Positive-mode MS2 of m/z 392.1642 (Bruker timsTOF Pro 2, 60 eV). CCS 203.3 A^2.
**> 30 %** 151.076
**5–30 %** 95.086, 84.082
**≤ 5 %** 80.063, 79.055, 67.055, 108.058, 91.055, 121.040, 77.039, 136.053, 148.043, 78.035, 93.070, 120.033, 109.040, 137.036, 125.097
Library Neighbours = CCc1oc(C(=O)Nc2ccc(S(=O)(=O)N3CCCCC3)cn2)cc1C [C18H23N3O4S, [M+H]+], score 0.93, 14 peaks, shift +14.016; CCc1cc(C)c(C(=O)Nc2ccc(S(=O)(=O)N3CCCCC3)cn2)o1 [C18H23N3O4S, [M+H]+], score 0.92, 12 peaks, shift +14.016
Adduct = [M+H]+
Neutral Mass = 391.1566
Formula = C19H25N3O4S
Fragments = 151.076 C9H11O2+, 95.086 C7H11+, 84.082 C5H10N+
Name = 4,5-diethyl-N-[5-(piperidine-1-sulfonyl)pyridin-2-yl]furan-2-carboxamide
Smiles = C(C)c1cc(C(=O)Nc2ccc(S(=O)(=O)N3CCCCC3)cn2)oc1CC
